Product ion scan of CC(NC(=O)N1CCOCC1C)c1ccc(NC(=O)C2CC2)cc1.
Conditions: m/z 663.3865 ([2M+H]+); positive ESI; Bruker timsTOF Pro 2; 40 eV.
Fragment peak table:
+++ [> 30 %] | 188.1077 [C12H14NO+]
++ [5–30 %] | 120.0813 [C8H10N+]	128.0709 [C6H10NO2+]	162.0922 [C10H12NO+]	171.1132 [C8H15N2O2+]	332.1978 [C18H26N3O3+]
+ [≤ 5 %] | 102.0914 [C5H12NO+]	145.0961 [C6H13N2O2+]
CCS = 253.2
